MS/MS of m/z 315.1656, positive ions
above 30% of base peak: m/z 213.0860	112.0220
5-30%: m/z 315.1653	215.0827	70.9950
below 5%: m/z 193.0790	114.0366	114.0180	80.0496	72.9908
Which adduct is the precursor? [M+H]+. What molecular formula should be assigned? C14H23FN4OS. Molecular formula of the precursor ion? C14H24FN4OS+. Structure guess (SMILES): CNC(=O)CN(C)CC1CC(F)CN1Cc1csc(C)n1. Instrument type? Bruker timsTOF Pro 2. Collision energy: 20/40/60 eV combined. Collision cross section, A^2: 168.9.
